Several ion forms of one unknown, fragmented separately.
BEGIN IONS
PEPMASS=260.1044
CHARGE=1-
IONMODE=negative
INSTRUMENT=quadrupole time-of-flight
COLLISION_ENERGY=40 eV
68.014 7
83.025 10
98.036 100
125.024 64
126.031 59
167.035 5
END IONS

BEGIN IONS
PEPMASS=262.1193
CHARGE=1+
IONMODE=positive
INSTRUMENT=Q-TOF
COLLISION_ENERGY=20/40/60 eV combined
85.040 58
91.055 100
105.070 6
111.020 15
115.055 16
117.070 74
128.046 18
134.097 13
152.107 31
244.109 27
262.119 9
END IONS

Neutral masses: 261.1117 from 260.1044 as [M-H]-, 261.1120 from 262.1193 as [M+H]+.
formula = C13H15N3O3
fragments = from the [M-H]- precursor, 126.031 C4H4N3O2-; 98.036 C3H4N3O-; 83.025 C3H3N2O-; 68.014 C3H2NO-
smiles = O=C(Nc1ccon1)NC(CO)Cc1ccccc1
